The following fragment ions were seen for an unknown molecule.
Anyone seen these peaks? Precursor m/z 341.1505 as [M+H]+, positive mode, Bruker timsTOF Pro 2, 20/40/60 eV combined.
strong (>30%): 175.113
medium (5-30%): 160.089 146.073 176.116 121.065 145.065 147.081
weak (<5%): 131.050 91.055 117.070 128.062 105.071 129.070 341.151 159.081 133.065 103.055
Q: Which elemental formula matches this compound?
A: C19H20N2O4
Q: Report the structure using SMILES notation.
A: COc1ccc2c(c1)CCCC2CNC(=O)c1cccc(C(=O)O)n1
